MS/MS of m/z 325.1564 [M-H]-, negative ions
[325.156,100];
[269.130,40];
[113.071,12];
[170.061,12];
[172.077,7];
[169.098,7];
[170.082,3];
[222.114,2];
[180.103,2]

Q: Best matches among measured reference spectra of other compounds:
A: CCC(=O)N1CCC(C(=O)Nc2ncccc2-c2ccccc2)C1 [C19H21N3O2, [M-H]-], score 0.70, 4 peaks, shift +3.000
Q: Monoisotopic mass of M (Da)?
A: 326.1630
Q: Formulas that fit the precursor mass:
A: C13H28Cl2N4O (-1.0 ppm), C19H22N2O3 (+1.9 ppm), C13H24F2N2O5 (-5.1 ppm), C17H19FN6 (-5.7 ppm); 39 CHNOPSFCl formulas within 10 ppm
Q: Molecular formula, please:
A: C19H22N2O3
Q: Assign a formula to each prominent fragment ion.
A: 269.130 C16H17N2O2-; 172.077 C11H10NO-; 170.061 C11H8NO-; 169.098 C8H13N2O2-; 113.071 C5H9N2O-
Q: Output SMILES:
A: CCC(=O)N1CCC(C(=O)NC(c2ccccc2)c2ccco2)C1
Q: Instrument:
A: Bruker timsTOF Pro 2
Q: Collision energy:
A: 20/40/60 eV combined
Q: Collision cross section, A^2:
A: 185.1
